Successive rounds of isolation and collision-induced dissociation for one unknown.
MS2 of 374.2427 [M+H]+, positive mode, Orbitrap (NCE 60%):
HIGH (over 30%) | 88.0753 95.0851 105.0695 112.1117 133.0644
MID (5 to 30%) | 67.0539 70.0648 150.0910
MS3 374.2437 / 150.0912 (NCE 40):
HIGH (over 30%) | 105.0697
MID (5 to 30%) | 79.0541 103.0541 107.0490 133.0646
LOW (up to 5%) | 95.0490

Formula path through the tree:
C21H32N3O3+, minus C12H20N2O2 gives C9H12NO+
Identify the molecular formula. C21H31N3O3
Suggested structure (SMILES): C1c2ccccc2OCC1NC(=O)NCC1(N2CCOCC2)CCCCC1
